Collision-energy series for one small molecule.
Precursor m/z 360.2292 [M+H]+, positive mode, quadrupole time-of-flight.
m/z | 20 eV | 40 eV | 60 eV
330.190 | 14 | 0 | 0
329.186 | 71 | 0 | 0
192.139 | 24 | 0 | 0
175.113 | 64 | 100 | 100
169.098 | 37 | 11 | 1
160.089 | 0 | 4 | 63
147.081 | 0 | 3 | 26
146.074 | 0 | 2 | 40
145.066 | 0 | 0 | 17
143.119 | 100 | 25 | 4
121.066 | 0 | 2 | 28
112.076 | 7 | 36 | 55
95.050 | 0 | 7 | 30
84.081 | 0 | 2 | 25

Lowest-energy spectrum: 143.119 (C7H15N2O+) on top. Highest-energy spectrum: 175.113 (C12H15O+) on top.
Fragments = 329.186 C19H25N2O3+; 192.139 C12H18NO+; 175.113 C12H15O+; 169.098 C8H13N2O2+; 147.081 C10H11O+; 145.066 C10H9O+; 143.119 C7H15N2O+; 121.066 C8H9O+
Formula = C20H29N3O3
Smiles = COc1ccc2c(c1)CCCC2CNC(=O)NC1CCCC1C(=O)NC
